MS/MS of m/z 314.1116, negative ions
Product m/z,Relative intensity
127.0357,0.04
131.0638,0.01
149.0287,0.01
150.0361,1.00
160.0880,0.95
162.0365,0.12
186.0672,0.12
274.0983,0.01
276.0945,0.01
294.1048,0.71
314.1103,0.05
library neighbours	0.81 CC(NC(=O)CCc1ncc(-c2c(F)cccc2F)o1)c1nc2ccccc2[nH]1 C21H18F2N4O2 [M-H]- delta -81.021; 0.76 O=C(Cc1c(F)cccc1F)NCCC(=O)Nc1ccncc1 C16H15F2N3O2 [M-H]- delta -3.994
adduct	[M-H]-
formula	C17H15F2N3O
fragments	294.1048 C17H13FN3O-; 186.0672 C10H8N3O-; 162.0365 C9H5FNO-; 160.0880 C9H10N3-; 150.0361 C8H5FNO-
neutral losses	FH (hydrogen fluoride) to 294.1048
rdbe	11
smiles	Cc1ccc2[nH]c(CNC(=O)Cc3c(F)cccc3F)nc2c1
name	2-(2,6-difluorophenyl)-N-[(5-methyl-1H-1,3-benzodiazol-2-yl)methyl]acetamide
instrument	Bruker timsTOF Pro 2
collision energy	20 eV
ccs	176.6
